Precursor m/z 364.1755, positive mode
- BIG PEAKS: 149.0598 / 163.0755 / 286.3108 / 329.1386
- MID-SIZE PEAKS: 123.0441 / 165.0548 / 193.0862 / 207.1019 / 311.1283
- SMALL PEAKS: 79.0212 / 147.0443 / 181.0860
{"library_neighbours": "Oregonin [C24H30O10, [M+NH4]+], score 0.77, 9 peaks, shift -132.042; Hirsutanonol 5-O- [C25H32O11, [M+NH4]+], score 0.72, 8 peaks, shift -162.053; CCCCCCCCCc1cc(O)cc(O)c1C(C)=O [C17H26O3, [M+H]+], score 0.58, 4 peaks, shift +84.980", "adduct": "[M+NH4]+", "candidate_formulas": "C19H22O6 (+0.1 ppm), C15H26F4S2 (+1.4 ppm), C11H20FN8O2P (-4.1 ppm), C8H15F5N10 (+4.5 ppm); 37 CHNOPSFCl formulas within 5 ppm", "formula": "C19H22O6", "fragments": "329.1386 C19H21O5+; 311.1283 C19H19O4+; 207.1019 C12H15O3+; 193.0862 C11H13O3+; 165.0548 C9H9O3+; 163.0755 C10H11O2+; 149.0598 C9H9O2+; 123.0441 C7H7O2+", "class": "Linear diarylheptanoids", "name": "1,7-bis(3,4-dihydroxyphenyl)-6-hydroxy-heptan-3-one", "smiles": "O=C(CCc1ccc(O)c(O)c1)CCC(O)Cc1ccc(O)c(O)c1", "instrument": "Orbitrap ID-X", "collision_energy": "15% (normalized)"}
